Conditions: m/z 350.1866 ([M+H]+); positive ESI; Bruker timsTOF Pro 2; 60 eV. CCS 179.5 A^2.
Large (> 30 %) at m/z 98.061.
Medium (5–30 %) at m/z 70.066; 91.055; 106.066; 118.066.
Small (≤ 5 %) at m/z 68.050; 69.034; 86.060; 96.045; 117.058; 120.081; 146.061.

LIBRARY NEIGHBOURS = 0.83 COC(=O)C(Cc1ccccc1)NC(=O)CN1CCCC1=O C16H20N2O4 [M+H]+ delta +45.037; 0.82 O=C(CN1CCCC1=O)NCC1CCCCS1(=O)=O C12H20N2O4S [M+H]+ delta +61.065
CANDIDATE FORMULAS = C21H23N3O2 (+0.8 ppm), C14H23N9S (-1.1 ppm), C13H27N5O4S (+2.7 ppm), C13H27F4N3OS (-5.1 ppm); 39 CHNOPSFCl formulas within 10 ppm
FORMULA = C21H23N3O2
FRAGMENTS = 118.066 C8H8N+, 106.066 C7H8N+, 98.061 C5H8NO+, 91.055 C7H7+, 70.066 C4H8N+
GROUPS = amide, lactam, aniline nitrogen, benzene ring
SMILES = O=C(CN1CCCC1=O)Nc1ccccc1CN1CCc2ccccc21
